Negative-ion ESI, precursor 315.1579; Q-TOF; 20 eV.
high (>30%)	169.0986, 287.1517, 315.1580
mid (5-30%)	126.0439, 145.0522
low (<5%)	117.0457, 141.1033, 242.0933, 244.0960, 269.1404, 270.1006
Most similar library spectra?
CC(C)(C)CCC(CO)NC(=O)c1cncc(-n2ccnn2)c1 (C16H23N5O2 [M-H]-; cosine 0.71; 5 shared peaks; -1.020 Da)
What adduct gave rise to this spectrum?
[M-H]-
Which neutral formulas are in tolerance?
C15H20N6O2 (+1.3 ppm), C12H21FN6O3 (-2.3 ppm), C14H24F4O3 (-3.1 ppm), C10H20F4N6O (+5.4 ppm), C12H24N6O2S (-9.4 ppm); 31 CHNOPSFCl formulas within 10 ppm
Formula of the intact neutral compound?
C15H20N6O2
Deduce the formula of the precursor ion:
C15H19N6O2-
Peak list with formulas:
270.1006 C13H12N5O2-, 169.0986 C8H13N2O2-, 145.0522 C7H5N4-, 141.1033 C7H13N2O-
Identify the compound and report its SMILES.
CCNC(=O)C(NC(=O)c1cncc(-n2ccnn2)c1)C(C)C
